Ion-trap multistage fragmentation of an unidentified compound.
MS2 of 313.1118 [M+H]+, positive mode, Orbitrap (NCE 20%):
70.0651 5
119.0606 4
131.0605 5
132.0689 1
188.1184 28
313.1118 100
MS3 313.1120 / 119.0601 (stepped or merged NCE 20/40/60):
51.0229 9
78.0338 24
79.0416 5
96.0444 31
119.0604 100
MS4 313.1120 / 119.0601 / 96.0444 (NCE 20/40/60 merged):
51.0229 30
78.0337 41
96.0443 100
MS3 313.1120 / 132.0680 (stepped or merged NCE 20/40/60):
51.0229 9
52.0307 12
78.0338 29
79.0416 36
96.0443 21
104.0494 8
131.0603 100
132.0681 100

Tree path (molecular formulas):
C16H17N4OS+, minus C9H10N2OS gives C7H7N2+
C16H17N4OS+, minus C8H9N2OS gives C8H8N2+
{"formula": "C16H16N4OS", "smiles": "O=C(Nc1cccs1)N(Cc1cnc2ccccn12)C1CC1"}
